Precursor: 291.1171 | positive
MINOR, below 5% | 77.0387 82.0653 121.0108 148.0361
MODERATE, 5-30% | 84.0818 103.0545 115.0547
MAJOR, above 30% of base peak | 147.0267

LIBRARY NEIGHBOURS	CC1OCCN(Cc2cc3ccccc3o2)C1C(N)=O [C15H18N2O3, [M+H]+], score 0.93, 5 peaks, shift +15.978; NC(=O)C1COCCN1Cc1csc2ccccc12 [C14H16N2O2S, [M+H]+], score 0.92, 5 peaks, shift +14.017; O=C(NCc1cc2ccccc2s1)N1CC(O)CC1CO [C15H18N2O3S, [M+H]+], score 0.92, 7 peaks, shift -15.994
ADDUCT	[M+H]+
FORMULA	C15H18N2O2S
DIAGNOSTIC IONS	77.0387 = phenyl
GROUPS	alcohol; urea; benzene ring; pyrrolidine; thiophene
NAME	N-[(1-benzothiophen-2-yl)methyl]-3-hydroxy-3-methylpyrrolidine-1-carboxamide
SMILES	CC1(O)CCN(C(=O)NCc2cc3ccccc3s2)C1
INSTRUMENT	Bruker timsTOF Pro 2
COLLISION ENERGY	60 eV
CCS	169.2
